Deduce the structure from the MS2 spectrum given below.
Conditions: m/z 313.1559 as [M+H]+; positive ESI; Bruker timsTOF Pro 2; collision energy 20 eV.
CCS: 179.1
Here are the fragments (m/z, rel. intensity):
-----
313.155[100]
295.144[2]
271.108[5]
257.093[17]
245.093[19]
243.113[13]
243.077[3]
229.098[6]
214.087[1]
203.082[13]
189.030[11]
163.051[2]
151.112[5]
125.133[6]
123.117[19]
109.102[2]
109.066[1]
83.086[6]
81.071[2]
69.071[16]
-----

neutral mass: 312.1474
precursor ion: C18H21N2O3+
fragments: 257.093 C14H13N2O3+; 245.093 C13H13N2O3+; 243.113 C14H15N2O2+; 203.082 C11H11N2O2+; 189.030 C9H5N2O3+; 125.133 C9H17+; 123.117 C9H15+; 69.071 C5H9+
neutral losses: C5H8 (isoprene (C5H8)) to 245.093
diagnostic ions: 69.071 = prenyl cation
formula: C18H20N2O3
rdbe: 10
groups: amide; imide; benzene ring
smiles: CC(C)=CC1C(C(=O)Nc2ccc3c(c2)C(=O)NC3=O)C1(C)C
